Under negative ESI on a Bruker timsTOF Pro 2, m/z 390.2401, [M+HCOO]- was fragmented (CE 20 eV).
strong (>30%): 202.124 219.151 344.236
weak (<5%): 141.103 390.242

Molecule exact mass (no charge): 345.2416
Which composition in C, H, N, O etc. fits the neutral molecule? C20H31N3O2
What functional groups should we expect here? amide, urea, benzene ring
Suggested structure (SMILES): c1cc(CC)ccc1C(C)NC(=O)CCNC(=O)NC1CCCCC1
